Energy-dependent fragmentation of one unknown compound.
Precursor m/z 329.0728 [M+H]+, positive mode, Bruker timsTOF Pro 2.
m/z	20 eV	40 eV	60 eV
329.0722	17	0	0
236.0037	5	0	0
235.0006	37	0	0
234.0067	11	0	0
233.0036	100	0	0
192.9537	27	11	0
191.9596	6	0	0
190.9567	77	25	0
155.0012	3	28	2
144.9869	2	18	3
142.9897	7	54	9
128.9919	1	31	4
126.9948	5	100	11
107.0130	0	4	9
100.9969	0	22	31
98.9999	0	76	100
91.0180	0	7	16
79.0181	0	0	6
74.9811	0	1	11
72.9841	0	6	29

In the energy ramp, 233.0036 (C9H10ClO3S+) starts as the base peak and 98.9999 (C5H4Cl+) ends as it.
fragments	233.0036 C9H10ClO3S+, 190.9567 C6H4ClO3S+, 126.9948 C6H4ClO+, 98.9999 C5H4Cl+, 91.0180 C6H3O+
formula	C14H17ClN2O3S
smiles	c1cc(S(=O)(=O)n2nc(C)cc2C)cc(OCCC)c1Cl
